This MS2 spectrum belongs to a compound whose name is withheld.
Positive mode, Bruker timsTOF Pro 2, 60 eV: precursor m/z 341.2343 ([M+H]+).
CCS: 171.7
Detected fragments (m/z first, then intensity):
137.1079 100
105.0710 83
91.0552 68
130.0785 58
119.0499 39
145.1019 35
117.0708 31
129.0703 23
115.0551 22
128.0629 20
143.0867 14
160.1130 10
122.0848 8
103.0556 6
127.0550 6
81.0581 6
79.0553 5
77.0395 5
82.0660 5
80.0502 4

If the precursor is [M+H]+, then M = 341.2343 - 1.0073 = 340.2270 Da.
10 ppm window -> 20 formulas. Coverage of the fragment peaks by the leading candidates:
C17H29FN4O2 -1.3 ppm, 88%
C20H28N4O +2.1 ppm, 100%
C13H25FN10 +6.6 ppm, 92%
Taking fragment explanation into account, C20H28N4O ranks highest (+2.1 ppm; RDBE 9).
Observed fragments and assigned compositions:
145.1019 C11H13+, loss of C9H16N4O
137.1079 C8H13N2+, loss of C12H16N2O
130.0785 C10H10+, loss of C10H19N4O
105.0710 C8H9+, loss of C12H20N4O
91.0552 C7H7+, loss of C13H22N4O; benzyl/tropylium
Result: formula C20H28N4O, SMILES N(CCc1c(C)nn(C)c1C)C(=O)N1CCCC1c1ccccc1C
